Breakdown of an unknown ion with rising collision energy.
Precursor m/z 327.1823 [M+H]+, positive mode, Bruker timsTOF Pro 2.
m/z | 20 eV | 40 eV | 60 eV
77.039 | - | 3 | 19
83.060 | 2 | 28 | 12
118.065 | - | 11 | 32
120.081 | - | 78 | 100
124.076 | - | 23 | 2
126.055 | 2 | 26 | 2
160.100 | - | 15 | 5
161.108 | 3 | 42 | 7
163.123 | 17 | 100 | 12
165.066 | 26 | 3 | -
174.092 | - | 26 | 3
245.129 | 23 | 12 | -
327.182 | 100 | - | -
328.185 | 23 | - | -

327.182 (C18H23N4O2+) dominates at low energy and 120.081 (C8H10N+) at high energy.
FORMULA	C18H22N4O2
SMILES	O=C(CCc1nc(C2CC2)no1)N1CCN(c2ccccc2)CC1
